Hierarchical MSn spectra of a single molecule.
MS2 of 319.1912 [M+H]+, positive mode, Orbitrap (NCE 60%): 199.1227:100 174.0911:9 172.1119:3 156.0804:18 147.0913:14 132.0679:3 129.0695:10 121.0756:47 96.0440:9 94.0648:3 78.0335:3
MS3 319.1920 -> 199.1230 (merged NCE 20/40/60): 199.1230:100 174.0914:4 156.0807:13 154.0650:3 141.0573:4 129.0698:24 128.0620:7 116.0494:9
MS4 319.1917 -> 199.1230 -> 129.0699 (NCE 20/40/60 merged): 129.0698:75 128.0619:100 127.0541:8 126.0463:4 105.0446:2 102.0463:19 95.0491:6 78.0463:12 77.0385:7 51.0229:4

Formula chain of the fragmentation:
C20H23N4+ -(C7H8N2)-> C13H15N2+
{"formula": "C20H22N4", "smiles": "c1cc2cc(C)c(N3CCN(c4ccccn4)CC3)nc2cc1C"}
